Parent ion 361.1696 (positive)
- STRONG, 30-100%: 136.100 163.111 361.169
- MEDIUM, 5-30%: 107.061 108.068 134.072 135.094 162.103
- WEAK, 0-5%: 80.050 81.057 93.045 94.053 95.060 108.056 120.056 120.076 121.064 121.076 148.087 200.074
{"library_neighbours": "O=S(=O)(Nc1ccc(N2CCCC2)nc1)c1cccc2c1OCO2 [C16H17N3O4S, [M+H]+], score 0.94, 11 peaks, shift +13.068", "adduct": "[M+H]+", "formula": "C18H24N4O2S", "fragments": "162.103 C9H12N3+; 136.100 C8H12N2+; 134.072 C7H8N3+; 108.068 C6H8N2+; 107.061 C6H7N2+", "smiles": "Cc1ccc(S(=O)(=O)Nc2ccc(N3CCCC3)nc2)cc1N(C)C", "name": "3-(dimethylamino)-4-methyl-N-[6-(pyrrolidin-1-yl)pyridin-3-yl]benzene-1-sulfonamide", "instrument": "Bruker timsTOF Pro 2", "collision_energy": "20/40/60 eV combined", "ccs": "194.7"}
